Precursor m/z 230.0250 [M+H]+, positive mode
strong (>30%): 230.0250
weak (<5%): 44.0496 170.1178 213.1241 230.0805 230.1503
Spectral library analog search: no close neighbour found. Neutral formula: C9H9Cl2N3. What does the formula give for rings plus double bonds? 6. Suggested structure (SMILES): Clc1cccc(Cl)c1NC1=NCCN1. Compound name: clonidine. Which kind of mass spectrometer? Orbitrap ID-X. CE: NCE 20%.
